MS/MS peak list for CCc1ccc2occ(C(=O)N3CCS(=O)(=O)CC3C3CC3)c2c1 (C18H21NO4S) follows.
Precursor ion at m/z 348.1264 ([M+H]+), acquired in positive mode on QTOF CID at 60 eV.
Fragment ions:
173.0602 999
130.0418 421
115.0545 398
91.0544 237
158.0367 136
117.0701 118
102.0466 115
195.0266 27
